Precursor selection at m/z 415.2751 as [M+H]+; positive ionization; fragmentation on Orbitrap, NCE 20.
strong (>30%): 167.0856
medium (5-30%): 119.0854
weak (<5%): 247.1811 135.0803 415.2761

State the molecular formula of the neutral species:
C28H34N2O
Which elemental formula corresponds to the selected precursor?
C28H35N2O+
Which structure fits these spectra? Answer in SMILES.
c1ccc(CCCN2CCN(CCOC(c3ccccc3)c3ccccc3)CC2)cc1
